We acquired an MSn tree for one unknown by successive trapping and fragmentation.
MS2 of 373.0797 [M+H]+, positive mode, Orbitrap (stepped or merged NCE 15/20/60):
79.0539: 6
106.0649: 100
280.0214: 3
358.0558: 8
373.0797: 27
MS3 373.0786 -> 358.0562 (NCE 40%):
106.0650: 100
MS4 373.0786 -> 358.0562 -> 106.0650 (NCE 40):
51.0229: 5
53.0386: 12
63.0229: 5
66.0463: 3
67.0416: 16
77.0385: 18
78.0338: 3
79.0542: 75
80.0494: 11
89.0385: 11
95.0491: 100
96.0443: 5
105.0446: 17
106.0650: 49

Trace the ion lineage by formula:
C17H17N4O2S2+ -(CH3)-> C16H14N4O2S2+ -(C9H6N3O2S2)-> C7H8N+
Q: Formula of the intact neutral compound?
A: C17H16N4O2S2
Q: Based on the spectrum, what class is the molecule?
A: Organoheterocyclic compounds / Thienopyrroles
Q: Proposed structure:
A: Cn1c2cc([S+](C)[O-])sc2c2cnn(Cc3cccc(N)c3)c(=O)c21
